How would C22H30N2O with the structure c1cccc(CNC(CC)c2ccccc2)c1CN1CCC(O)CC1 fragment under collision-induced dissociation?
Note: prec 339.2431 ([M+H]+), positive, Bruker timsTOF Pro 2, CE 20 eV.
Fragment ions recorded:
#Ion m/z  I  assignment
91.055  4  C7H7+
118.065  2  C8H8N+
119.086  8  C9H11+
120.082  11  C8H10N+
204.139  100  C13H18NO+
221.165  2  C13H21N2O+
238.159  10  C17H20N+
339.244  67  C22H31N2O+
CCS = 179.9
